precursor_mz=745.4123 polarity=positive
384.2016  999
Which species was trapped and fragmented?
[2M+Na]+
Write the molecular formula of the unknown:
C18H27N5O3
Count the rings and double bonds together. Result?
8
Which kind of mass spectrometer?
Bruker timsTOF Pro 2
Collision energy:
20 eV
CCS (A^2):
274.8
